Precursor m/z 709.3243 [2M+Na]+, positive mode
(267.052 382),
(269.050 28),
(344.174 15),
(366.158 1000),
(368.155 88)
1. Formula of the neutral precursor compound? C14H25N5O3S
2. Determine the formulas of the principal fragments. 267.052 C8H12N4NaO3S+
3. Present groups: methoxy, sulfonamide
4. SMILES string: C1CCCN(S(=O)(=O)NC2CCCn3nc(COC)nc32)CC1
5. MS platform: Bruker timsTOF Pro 2
6. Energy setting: stepped 20/40/60 eV
7. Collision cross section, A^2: 246.3
